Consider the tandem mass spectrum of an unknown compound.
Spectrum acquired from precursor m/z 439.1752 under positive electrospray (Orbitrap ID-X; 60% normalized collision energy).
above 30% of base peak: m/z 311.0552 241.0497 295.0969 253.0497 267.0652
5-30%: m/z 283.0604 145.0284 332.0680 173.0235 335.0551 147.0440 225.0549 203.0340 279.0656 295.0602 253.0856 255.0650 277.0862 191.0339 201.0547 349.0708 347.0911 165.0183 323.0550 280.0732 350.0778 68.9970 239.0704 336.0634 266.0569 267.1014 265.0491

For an [M+H]+ ion, the uncharged species has mass 439.1752 - 1.0073 = 438.1679 Da.
We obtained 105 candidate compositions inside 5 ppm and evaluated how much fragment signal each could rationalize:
C25H26O7 +0.2 ppm, 90%
C13H27ClN10O3S +0.5 ppm, 70%
C23H28F2O4S +0.7 ppm, 79%
C12H27N10O4PS +1.0 ppm, 66%
C18H26N6O5S -1.4 ppm, 66%
C25H26O7 was retained as the molecular formula: +0.2 ppm, RDBE 13, best fragment agreement.
With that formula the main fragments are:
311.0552 C17H11O6+, loss of C8H16O
295.0969 C18H15O4+, loss of C7H12O3
267.0652 C16H11O4+, loss of C9H16O3
253.0497 C15H9O4+, loss of C10H18O3
241.0497 C14H9O4+, loss of C11H18O3
What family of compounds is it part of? Phenylpropanoids and polyketides > Flavonoids > Flavones
Candidate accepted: Oc1cc(O)c(CC(O)C(=C)C)c2oc(-c3ccc(O)cc3O)c(CC=C(C)C)c(=O)c12, C25H26O7.
